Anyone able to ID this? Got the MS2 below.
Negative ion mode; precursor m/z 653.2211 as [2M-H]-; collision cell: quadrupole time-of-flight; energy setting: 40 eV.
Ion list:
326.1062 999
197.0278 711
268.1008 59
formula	C15H21NO5S
smiles	CCC(C)N(CC(=O)O)S(=O)(=O)c1ccc2c(c1)CC(C)O2
